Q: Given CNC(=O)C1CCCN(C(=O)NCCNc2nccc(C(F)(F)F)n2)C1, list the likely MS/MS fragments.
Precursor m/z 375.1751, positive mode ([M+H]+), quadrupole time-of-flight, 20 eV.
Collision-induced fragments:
strong (>30%): 143.1187 [C7H15N2O+]
medium (5-30%): 233.0652 [C8H8F3N4O+] 375.1757 [C15H22F3N6O2+]
weak (<5%): 169.0977 [C8H13N2O2+] 112.0765 [C6H10NO+]
Collision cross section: 182.0
